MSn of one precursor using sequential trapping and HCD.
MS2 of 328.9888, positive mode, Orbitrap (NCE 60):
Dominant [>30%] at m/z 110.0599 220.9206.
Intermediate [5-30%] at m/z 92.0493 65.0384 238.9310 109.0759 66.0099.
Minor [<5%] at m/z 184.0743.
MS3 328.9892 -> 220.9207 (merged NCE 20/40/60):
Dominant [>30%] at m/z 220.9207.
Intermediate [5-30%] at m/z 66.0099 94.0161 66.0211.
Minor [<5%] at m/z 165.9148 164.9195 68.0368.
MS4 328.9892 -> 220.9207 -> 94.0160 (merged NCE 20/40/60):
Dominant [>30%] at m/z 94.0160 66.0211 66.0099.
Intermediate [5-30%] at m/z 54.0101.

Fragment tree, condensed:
C10H10IN4O+ -(C6H8N2)-> C4H2IN2O+ -(I)-> C4H2N2O+
Question: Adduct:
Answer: [M+H]+
Question: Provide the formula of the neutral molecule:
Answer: C10H9IN4O
Question: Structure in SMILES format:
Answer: O=C(NCc1ccccn1)c1[nH]ncc1I
